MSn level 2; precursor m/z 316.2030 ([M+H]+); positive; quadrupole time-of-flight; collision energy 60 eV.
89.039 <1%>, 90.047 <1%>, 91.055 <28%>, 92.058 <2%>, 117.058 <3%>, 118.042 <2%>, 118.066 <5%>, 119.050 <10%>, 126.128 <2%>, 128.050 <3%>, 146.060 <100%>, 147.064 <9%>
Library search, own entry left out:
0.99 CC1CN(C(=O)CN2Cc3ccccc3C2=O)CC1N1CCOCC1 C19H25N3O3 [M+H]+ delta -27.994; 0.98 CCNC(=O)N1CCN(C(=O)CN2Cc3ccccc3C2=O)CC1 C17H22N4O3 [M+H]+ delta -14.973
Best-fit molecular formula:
C18H25N3O2
Interpreted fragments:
146.060 C9H8NO+, 119.050 C8H7O+, 91.055 C7H7+
Informative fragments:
91.055 = benzyl/tropylium
Structure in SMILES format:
CC1(C)CCN(CCNC(=O)CN2Cc3ccccc3C2=O)C1
Identity:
N-[2-(3,3-dimethylpyrrolidin-1-yl)ethyl]-2-(1-oxo-2,3-dihydro-1H-isoindol-2-yl)acetamide
